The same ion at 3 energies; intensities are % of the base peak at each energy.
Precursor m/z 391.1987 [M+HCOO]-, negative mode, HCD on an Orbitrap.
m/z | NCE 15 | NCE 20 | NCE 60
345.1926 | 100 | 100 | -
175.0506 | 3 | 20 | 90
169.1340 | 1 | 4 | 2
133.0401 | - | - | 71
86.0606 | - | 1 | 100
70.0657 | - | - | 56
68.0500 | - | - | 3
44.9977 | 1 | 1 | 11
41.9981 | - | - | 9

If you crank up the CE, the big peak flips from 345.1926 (C18H25N4O3-) to 86.0606 (C4H8NO-).
- Elemental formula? C18H26N4O3
- Structure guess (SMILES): CC(=O)Nc1cccc(NC(=O)N2CCCN(C(=O)C(C)C)CC2)c1
